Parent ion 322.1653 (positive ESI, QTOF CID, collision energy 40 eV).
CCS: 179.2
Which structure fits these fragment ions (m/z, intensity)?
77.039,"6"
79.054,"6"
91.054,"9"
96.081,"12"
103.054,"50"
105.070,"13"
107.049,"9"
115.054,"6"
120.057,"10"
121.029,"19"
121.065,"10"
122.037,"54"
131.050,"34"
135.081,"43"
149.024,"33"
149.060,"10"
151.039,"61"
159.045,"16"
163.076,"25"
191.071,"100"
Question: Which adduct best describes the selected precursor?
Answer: [M+H]+
Question: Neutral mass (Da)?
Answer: 321.1576
Question: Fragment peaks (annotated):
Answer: 191.071 C11H11O3+; 163.076 C10H11O2+; 151.039 C8H7O3+; 149.024 C8H5O3+; 135.081 C9H11O+; 131.050 C9H7O+; 122.037 C7H6O2+; 103.054 C8H7+
Question: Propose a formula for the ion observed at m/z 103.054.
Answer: C8H7+
Question: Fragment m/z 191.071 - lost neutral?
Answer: C6H13NO2
Question: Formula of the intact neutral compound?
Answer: C17H23NO5
Question: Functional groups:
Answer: amide; alcohol; methoxy; benzene ring; piperidine
Question: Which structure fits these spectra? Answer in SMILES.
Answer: C=CCOc1ccc(C(=O)N2CCCC(O)(CO)C2)cc1OC
